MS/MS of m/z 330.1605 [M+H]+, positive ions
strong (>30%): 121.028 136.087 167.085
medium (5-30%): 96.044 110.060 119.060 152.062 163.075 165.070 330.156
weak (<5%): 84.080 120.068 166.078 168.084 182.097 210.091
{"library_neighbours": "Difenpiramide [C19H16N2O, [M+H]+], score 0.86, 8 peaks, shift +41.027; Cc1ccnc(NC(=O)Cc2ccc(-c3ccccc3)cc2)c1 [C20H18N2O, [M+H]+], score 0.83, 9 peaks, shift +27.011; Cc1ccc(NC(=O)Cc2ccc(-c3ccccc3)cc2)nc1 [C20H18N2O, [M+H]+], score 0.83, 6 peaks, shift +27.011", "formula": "C21H19N3O", "smiles": "CC(=NNC(=O)C(c1ccccc1)c1ccccc1)c1ccccn1", "instrument": "Orbitrap ID-X", "collision_energy": "NCE 20/30/60 merged"}
